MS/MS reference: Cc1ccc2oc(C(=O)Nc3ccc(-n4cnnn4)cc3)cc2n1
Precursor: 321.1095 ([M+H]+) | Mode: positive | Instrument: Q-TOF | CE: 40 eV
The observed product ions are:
77.039 | 16 <C6H5+>
79.055 | 23 <C6H7+>
104.051 | 15 <C7H6N+>
105.047 | 2
106.066 | 29 <C7H8N+>
122.061 | 3 <C7H8NO+>
132.055 | 2
132.059 | 3
133.051 | 6
133.055 | 5 <C8H7NO+>
133.060 | 3
134.060 | 100
160.040 | 2 <C9H6NO2+>
225.095 | 3
250.104 | 2
293.096 | 3
293.101 | 9
294.095 | 2
CCS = 187.1
